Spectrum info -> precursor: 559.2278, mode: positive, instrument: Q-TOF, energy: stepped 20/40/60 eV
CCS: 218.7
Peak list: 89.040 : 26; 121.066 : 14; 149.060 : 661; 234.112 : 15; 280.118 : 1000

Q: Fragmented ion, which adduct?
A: [2M+H]+
Q: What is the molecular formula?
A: C14H17NO5
Q: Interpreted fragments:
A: 280.118 C14H18NO5+, 149.060 C9H9O2+
Q: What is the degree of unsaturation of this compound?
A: 7
Q: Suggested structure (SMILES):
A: O=C(c1ccc(COC)cc1)N1CCOC(C(=O)O)C1
Q: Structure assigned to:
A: 4-[4-(methoxymethyl)benzoyl]morpholine-2-carboxylic acid
